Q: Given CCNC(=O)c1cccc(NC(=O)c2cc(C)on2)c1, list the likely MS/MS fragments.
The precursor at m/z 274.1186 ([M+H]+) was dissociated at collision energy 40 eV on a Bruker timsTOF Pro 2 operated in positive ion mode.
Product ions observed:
- Large (> 30 %): 146.0245 [C8H4NO2+],110.0245 [C5H4NO2+]
- Medium (5–30 %): 229.0609 [C12H9N2O3+],191.0820 [C10H11N2O2+],173.0711 [C10H9N2O+],159.0556 [C9H7N2O+],145.0766 [C9H9N2+],131.0616 [C8H7N2+],120.0453 [C7H6NO+],119.0612 [C7H7N2+],118.0295 [C7H4NO+],103.0187 [C7H3O+],92.0501 [C6H6N+],90.0344 [C6H4N+]
- Small (≤ 5 %): 164.0948 [C9H12N2O+],155.0600 [C10H7N2+]
